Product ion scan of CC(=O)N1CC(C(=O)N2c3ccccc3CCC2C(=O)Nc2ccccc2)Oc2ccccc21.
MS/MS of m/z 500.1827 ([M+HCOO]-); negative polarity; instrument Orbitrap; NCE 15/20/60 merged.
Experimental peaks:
- 92.0501	65.5 C6H6N-
- 108.0450	21.5 C6H6NO-
- 150.0557	10.5 C8H8NO2-
- 251.1188	100.0 C16H15N2O-
- 454.1776	5.6 C27H24N3O4-
